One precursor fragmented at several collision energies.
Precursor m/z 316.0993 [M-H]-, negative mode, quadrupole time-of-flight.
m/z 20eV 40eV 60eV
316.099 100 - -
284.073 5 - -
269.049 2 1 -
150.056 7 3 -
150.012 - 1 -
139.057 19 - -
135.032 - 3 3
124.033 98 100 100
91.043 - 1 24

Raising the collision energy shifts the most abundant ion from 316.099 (C17H15FNO4-) to 124.033 (C7H5FO-).
FORMULA	C17H16FNO4
SMILES	COC(=O)c1ccc(NC(=O)Cc2ccc(OC)c(F)c2)cc1
